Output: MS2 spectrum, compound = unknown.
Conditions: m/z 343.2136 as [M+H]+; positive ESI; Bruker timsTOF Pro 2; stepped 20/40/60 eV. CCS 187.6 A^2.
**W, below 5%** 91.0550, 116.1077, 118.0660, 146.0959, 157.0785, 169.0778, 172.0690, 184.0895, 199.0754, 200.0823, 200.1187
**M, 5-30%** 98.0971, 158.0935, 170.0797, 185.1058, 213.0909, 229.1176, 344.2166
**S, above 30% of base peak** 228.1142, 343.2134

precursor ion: C19H27N4O2+
formula: C19H26N4O2
rdbe: 9
groups: alcohol; urea; benzene ring; pyrazole
name: 3-[5-ethyl-1-(2-methylphenyl)-1H-pyrazol-4-yl]-1-[(1S,2S)-2-hydroxycyclohexyl]urea
smiles: CCc1c(NC(=O)NC2CCCCC2O)cnn1-c1ccccc1C
